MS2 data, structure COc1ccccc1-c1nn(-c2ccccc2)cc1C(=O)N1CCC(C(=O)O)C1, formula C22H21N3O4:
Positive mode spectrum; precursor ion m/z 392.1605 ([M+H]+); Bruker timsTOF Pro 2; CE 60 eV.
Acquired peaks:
mz,intensity
262.074,100
261.067,57
206.071,13
234.077,11
205.074,9
236.059,7
130.066,7
217.077,6
277.098,6
233.073,6
146.061,5
245.071,4
